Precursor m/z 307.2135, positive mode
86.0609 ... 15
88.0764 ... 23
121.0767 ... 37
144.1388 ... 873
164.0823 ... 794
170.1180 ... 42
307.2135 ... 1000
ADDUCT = [M+H]+
CANDIDATE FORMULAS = C9H26N10S (-0.1 ppm), C16H26N4O2 (+2.1 ppm), C16H34OS2 (+3.6 ppm), C11H24F2N8 (-9.7 ppm); 11 CHNOPSFCl formulas within 10 ppm
FORMULA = C16H26N4O2
GROUPS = urea; imidazole
SMILES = CC(C)C1CN(C(=O)NC2CCc3[nH]cnc3C2)CCCO1
INSTRUMENT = Bruker timsTOF Pro 2
COLLISION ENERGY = 20 eV
CCS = 180.3
